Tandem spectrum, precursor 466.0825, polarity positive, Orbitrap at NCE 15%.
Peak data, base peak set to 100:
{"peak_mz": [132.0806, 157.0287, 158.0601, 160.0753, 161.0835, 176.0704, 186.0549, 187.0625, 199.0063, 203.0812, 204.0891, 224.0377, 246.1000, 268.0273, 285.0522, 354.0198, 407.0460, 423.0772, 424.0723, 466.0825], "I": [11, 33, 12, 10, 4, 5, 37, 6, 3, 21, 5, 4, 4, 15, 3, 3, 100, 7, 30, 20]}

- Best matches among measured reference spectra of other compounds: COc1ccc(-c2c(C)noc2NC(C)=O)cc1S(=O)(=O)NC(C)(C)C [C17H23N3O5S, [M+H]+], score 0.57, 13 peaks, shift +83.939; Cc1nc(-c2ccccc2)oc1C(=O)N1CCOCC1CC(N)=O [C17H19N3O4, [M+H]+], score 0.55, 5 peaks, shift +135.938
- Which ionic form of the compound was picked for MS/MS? [M+H]+
- Candidate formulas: C16H19NO15 (-0.5 ppm), C20H20ClN3O6S (-2.0 ppm), C13H20FNO16 (-3.0 ppm), C13H25ClN3O9PS (+3.1 ppm); 196 CHNOPSFCl formulas within 5 ppm
- Candidate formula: C20H20ClN3O6S
- Any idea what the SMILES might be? COc1ccc(Cl)cc1NS(=O)(=O)c1cc(-c2c(C)noc2NC(C)=O)ccc1OC
- Identify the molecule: N-(4-{3-[(5-CHLORO-2-METHOXYPHENYL)SULFAMOYL]-4-METHOXYPHENYL}-3-METHYL-1,2-OXAZOL-5-YL)ACETAMIDE
